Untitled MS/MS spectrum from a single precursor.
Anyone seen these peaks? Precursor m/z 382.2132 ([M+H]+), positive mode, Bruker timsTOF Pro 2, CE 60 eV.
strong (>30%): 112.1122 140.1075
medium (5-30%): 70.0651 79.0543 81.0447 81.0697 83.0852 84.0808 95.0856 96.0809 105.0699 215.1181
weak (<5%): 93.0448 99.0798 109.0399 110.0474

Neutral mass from [M+H]+: 382.2132 - 1.0073 = 381.2059 Da.
Considering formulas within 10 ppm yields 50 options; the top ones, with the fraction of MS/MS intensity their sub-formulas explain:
C15H27N9OS 0.0 ppm, 96%
C19H28FN3O4 -1.2 ppm, 96%
C22H27N3O3 +1.8 ppm, 96%
C12H25F2N9O3 +2.8 ppm, 96%
C17H28ClN7O +4.0 ppm, 96%
Parsimony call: C22H27N3O3 (+1.8 ppm, RDBE 11) beats C15H27N9OS, which covers the fragments equally but needs more heteroatom kinds.
Fragment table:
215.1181 C13H15N2O+, loss of C9H13NO2
140.1075 C8H14NO+, loss of C14H14N2O2
112.1122 C7H14N+, loss of C15H14N2O3
96.0809 C6H10N+, loss of C16H18N2O3
81.0447 C4H5N2+, loss of C18H23NO3
Formula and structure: C22H27N3O3; c1(C)c(C)cccc1Oc1ncccc1NC(=O)CN1CCCCCCC1=O
